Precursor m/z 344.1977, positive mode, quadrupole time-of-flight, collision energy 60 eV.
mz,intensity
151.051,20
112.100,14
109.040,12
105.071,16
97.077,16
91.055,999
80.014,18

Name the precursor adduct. [M+H]+. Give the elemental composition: C19H25N3O3. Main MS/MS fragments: 91.055 C7H7+. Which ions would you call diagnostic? 91.055 = benzyl/tropylium. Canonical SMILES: C1CN(Cc2oncc2C(=O)OC)CCC(C)N1Cc1ccccc1.
